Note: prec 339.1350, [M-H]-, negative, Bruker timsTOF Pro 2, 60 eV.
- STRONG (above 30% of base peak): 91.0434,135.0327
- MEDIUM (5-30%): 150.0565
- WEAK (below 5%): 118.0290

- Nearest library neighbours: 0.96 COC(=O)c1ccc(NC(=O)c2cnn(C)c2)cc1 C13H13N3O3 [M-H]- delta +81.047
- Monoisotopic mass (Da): 340.1423
- Possible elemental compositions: C19H20N2O4 (-0.1 ppm), C15H24F3O3P (+2.2 ppm), C12H26ClN4O3P (-2.4 ppm), C22H19F3 (-4.7 ppm), C9H21ClF4N6O (+6.3 ppm); 64 CHNOPSFCl formulas within 10 ppm
- Formula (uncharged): C19H20N2O4
- Structural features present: ester; amide; methoxy; benzene ring
- Write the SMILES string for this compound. COC(=O)c1ccc(NC(=O)CC(NC(C)=O)c2ccccc2)cc1
